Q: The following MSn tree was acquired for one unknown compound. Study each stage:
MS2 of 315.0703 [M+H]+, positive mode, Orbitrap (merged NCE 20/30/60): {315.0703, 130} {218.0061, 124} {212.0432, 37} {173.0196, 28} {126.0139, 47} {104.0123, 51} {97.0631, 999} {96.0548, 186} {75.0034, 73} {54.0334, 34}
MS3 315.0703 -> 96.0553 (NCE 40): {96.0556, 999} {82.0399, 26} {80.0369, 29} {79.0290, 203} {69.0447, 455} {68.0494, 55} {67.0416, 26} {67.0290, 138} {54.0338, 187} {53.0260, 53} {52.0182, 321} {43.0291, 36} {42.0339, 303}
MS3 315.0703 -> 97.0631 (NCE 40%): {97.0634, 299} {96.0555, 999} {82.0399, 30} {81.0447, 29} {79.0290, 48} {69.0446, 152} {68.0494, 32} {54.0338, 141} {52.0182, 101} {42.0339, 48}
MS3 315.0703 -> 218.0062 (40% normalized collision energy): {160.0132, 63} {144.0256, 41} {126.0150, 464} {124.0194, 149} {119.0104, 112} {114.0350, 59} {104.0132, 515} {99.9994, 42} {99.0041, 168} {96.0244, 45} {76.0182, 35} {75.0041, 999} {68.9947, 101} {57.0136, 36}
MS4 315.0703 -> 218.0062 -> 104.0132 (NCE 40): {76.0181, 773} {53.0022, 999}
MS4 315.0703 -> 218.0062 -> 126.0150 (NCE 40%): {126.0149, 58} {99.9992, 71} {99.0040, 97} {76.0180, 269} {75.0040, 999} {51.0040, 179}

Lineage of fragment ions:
C12H10F3N4O3+ -(C8H4F3NO3)-> C4H6N3+
C12H10F3N4O3+ -(C8H3F3NO3)-> C4H7N3+
C12H10F3N4O3+ -(C4H7N3)-> C8H3F3NO3+ -(C2HF3O2)-> C6H2NO+
C12H10F3N4O3+ -(C4H7N3)-> C8H3F3NO3+ -(C2HFO3)-> C6H2F2N+
1. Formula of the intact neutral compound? C12H9F3N4O3
2. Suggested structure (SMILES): Cn1ccc(NC(=O)c2ccc(C(F)(F)F)cc2[N+](=O)[O-])n1
3. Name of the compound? N-(1-methyl-1H-pyrazol-3-yl)-2-nitro-4-(trifluoromethyl)benzamide
